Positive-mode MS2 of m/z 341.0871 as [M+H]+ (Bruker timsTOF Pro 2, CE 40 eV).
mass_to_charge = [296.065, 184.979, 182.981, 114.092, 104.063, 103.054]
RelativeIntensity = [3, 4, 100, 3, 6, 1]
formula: C15H21BrN2O2
neutral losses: CH3NO (formamide (or NH3 + CO)) to 296.065
name: 1-[(2-bromo-4-methylphenyl)methyl]-2-(methoxymethyl)pyrrolidine-2-carboxamide
smiles: N1(Cc2ccc(C)cc2Br)CCCC1(COC)C(N)=O
